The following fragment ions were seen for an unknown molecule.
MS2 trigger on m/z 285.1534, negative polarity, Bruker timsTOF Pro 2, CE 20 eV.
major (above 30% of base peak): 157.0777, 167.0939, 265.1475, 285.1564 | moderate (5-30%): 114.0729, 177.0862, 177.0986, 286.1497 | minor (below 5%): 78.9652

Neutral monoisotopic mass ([M-H]-): 285.1534 + 1.0073 = 286.1607 Da
Against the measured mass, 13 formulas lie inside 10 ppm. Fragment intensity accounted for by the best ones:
C13H20F2N4O +0.6 ppm, 75%
C15H24ClFN2 -1.8 ppm, 41%
C16H19FN4 +4.5 ppm, 58%
C12H24F2O5 +5.2 ppm, 64%
C8H23FN6O2S +6.8 ppm, 65%
Selected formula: C13H20F2N4O (error +0.6 ppm, RDBE 5).
How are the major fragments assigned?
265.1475 C13H18FN4O-, loss of hydrogen fluoride (FH)
177.0862 C7H11F2N2O-, loss of C6H8N2
167.0939 C7H11N4O-, loss of C6H8F2
114.0729 C6H9FN-, loss of C7H10FN3O
Assign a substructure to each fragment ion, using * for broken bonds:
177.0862 *NC(=O)NC1CCC(F)(F)CC1
167.0939 *NC(=O)NCCc1cnn(C)c1
What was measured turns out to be Cn1cc(CCNC(=O)NC2CCC(F)(F)CC2)cn1, i.e. C13H20F2N4O.
